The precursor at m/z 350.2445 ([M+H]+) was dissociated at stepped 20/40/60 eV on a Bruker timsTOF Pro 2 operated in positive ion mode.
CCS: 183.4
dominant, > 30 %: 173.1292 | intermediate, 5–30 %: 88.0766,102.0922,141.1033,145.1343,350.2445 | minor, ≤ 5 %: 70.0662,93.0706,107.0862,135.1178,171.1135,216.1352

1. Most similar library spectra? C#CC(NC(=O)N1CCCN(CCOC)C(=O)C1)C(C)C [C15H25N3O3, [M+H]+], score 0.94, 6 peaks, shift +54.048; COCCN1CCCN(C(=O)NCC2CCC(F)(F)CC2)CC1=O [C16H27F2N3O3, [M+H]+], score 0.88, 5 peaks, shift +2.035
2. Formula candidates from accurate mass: C12H31N9OS (0.0 ppm), C19H31N3O3 (+2.0 ppm), C18H36ClNO3 (-3.3 ppm), C13H32N7O2P (+4.9 ppm), C15H27N9O (+9.6 ppm); 17 CHNOPSFCl formulas within 10 ppm
3. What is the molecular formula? C19H31N3O3
4. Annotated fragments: 173.1292 C8H17N2O2+; 171.1135 C8H15N2O2+; 145.1343 C7H17N2O+; 141.1033 C7H13N2O+; 102.0922 C5H12NO+; 88.0766 C4H10NO+
5. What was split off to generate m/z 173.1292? C11H15NO
6. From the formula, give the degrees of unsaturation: 6
7. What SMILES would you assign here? COCCN1CCCN(C(=O)NC2CC3CC2C2CCCC32)CC1=O
